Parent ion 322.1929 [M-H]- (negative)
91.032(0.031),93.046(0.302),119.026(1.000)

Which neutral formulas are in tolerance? C20H25N3O (+1.3 ppm), C12H29N5O3S (+3.3 ppm), C19H30ClNO (-4.4 ppm), C15H25F4N3 (+5.3 ppm); 16 CHNOPSFCl formulas within 10 ppm. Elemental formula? C20H25N3O. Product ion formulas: 119.026 C6H3N2O-; 93.046 C5H5N2-; 91.032 C5H3N2-. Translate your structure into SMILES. c1(CCC2CCN(C(=O)Nc3cccnc3)CC2)ccc(C)cc1. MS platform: Bruker timsTOF Pro 2. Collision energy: 60 eV. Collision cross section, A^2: 194.5.
